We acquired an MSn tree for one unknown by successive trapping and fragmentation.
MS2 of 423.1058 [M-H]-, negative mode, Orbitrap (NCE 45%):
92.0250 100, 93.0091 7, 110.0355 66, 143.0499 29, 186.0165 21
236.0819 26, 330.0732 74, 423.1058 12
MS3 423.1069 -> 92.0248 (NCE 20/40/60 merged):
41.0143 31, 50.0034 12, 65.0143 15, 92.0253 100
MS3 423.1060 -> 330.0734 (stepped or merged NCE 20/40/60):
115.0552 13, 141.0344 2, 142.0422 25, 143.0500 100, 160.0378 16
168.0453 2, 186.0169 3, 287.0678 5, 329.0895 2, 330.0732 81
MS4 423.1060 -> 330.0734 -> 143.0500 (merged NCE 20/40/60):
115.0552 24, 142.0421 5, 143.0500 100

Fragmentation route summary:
C22H14F3N4O2- -(C18H12F3NO2)-> C4H2N3-
Question: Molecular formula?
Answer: C22H15F3N4O2
Question: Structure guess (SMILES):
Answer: Nc1nccc(Oc2ccc3c(C(=O)Nc4cccc(C(F)(F)F)c4)cccc3c2)n1
